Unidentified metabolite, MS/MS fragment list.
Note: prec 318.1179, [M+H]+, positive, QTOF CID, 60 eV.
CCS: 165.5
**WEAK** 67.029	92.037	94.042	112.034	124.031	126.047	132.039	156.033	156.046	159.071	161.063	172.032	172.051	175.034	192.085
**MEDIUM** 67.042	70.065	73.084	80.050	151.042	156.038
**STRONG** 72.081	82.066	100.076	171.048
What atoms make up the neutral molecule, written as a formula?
C12H14F3N5O2
Deduced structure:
CC1CNCC(c2nc(-c3cn(C)nc3C(F)(F)F)no2)O1
